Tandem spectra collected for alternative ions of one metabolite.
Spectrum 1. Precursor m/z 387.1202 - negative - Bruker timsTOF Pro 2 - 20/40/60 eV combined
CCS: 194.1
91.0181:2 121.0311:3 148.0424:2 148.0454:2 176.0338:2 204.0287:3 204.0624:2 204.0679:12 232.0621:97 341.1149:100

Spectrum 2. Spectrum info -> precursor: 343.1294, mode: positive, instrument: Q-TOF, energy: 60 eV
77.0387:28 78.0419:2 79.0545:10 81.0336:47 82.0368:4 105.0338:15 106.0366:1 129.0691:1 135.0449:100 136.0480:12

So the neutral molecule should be 342.1220 from 387.1202 as [M+HCOO]-, 342.1221 from 343.1294 as [M+H]+.
Formula: C18H18N2O5. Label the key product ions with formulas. from the [M+HCOO]- precursor, 341.1149 C18H17N2O5-, 232.0621 C12H10NO4-, 204.0679 C11H10NO3-, 121.0311 C7H5O2-. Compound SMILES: C(=O)(NCc1ccc2c(c1)OCO2)C1CC(=O)N(Cc2ccco2)C1.
